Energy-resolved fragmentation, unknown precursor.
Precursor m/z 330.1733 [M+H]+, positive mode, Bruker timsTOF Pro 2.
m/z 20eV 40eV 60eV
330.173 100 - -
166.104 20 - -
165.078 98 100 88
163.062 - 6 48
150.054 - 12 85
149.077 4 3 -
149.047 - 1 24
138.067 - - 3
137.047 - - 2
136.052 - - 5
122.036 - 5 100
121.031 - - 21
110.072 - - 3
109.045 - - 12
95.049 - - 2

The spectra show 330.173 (C17H21FN5O+) as the strongest signal at low energy, with 122.036 (C5H4N3O+) taking its place at high energy.
Which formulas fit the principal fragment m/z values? 166.104 C10H13FN+; 165.078 C7H9N4O+; 163.062 C7H7N4O+; 150.054 C6H6N4O+; 149.047 C6H5N4O+; 122.036 C5H4N3O+; 121.031 C7H4FN+; 109.045 C7H6F+
Top-ranked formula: C17H20FN5O
Proposed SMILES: CN(C)c1ncc(NC(=O)N2CCCC2c2cccc(F)c2)cn1
What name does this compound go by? N-[2-(dimethylamino)pyrimidin-5-yl]-2-(3-fluorophenyl)pyrrolidine-1-carboxamide
